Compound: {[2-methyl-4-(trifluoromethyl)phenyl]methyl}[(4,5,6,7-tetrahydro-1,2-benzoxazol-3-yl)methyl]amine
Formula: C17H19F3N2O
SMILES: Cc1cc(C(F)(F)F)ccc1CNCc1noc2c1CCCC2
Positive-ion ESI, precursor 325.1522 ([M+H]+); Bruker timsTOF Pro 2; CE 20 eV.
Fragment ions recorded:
STRONG | 138.092 [C8H12NO+],173.058 [C9H8F3+],325.153 [C17H20F3N2O+]
MEDIUM | 202.085 [C10H11F3N+],308.127 [C17H17F3NO+]
WEAK | 151.087 [C8H11N2O+],188.069 [C9H9F3N+]
Collision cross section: 179.4
